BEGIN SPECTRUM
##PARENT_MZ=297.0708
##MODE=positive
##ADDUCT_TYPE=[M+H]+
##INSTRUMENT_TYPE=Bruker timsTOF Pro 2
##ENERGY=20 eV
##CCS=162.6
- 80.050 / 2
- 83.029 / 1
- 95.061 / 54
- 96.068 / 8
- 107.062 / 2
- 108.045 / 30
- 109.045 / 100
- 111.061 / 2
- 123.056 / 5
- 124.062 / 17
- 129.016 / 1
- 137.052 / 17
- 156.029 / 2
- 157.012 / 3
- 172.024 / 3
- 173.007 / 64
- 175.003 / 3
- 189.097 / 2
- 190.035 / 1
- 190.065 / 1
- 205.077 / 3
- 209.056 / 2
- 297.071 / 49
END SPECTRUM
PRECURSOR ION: C13H14FN2O3S+
FRAGMENTS: 173.007 C7H6FO2S+; 172.024 C7H7FNOS+; 157.012 C7H6FOS+; 124.062 C6H8N2O+; 109.045 C7H6F+; 108.045 C6H6NO+; 96.068 C5H8N2+; 95.061 C5H7N2+
FORMULA: C13H13FN2O3S
NAME: N-(4-cyclopropyl-1,2-oxazol-3-yl)-3-fluoro-4-methylbenzene-1-sulfonamide
SMILES: Cc1ccc(S(=O)(=O)Nc2nocc2C2CC2)cc1F
